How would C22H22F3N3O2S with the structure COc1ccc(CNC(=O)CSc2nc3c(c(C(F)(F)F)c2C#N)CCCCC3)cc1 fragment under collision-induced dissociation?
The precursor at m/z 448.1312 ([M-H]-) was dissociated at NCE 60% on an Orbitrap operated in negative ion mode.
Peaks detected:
dominant, 30-100%: 57.9750 [CNS-] / 241.0043 [C10H4F3N2S-] / 255.0741 / 269.0355 / 271.0511. intermediate, 5-30%: 251.0788 / 255.0199 / 270.0434.
